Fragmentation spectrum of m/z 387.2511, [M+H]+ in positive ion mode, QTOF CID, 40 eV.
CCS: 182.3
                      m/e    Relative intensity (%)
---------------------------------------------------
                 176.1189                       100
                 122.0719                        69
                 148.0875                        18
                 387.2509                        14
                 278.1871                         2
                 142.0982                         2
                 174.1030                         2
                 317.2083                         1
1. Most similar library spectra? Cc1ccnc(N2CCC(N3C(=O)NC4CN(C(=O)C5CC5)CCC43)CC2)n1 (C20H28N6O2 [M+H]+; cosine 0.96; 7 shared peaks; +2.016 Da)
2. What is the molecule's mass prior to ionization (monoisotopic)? 386.2430
3. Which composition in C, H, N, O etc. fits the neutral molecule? C20H30N6O2
4. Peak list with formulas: 176.1189 C10H14N3+; 148.0875 C8H10N3+; 122.0719 C6H8N3+
5. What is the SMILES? Cc1ccnc(N2CCC(N3C(=O)NC4CN(C(=O)C(C)C)CCC43)CC2)n1
